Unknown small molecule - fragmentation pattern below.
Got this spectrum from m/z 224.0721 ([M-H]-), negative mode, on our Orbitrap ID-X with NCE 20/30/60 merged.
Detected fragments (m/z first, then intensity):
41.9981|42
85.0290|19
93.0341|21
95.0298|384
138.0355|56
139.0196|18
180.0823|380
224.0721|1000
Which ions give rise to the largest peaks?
180.0823 C10H11FNO-, 138.0355 C7H5FNO-, 95.0298 C6H4F-
What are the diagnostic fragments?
41.9981 = cyanate
Which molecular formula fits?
C11H12FNO3
RDBE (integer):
6
Proposed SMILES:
CC(C)(NC(=O)c1ccc(F)cc1)C(=O)O
